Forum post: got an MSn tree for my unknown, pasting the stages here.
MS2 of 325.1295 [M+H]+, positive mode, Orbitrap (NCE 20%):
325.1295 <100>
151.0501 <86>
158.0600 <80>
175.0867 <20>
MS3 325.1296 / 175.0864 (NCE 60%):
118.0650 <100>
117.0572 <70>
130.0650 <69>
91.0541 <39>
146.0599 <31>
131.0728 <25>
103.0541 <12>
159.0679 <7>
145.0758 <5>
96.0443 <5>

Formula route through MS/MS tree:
C17H17N4O3+, minus C7H6N2O2 gives C10H11N2O+
formula	C17H16N4O3
smiles	Cc1cc(=O)n(CC(=O)NCc2ccc(-c3ccoc3)nc2)cn1
